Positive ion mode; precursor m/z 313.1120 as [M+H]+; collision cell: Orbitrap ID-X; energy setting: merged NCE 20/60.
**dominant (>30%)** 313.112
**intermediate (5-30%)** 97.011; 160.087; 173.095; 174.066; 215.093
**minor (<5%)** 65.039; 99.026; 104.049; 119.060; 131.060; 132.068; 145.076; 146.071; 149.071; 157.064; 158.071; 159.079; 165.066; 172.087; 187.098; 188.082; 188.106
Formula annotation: C16H16N4OS
Structural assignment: Cn1cc(-c2cc(CNC(=O)Cc3cccs3)ccn2)cn1
